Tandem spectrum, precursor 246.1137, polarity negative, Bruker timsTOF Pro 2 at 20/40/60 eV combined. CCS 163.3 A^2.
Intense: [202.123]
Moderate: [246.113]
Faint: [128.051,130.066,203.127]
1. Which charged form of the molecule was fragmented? [M-H]-
2. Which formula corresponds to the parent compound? C14H17NO3
3. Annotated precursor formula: C14H16NO3-
4. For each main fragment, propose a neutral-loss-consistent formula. 202.123 C13H16NO-
5. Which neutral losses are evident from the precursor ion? CO2 (carbon dioxide) to 202.123
6. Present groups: carboxylic acid, amide, benzene ring
7. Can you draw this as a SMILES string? CC(C)C(=O)N1CCCc2c(C(=O)O)cccc21
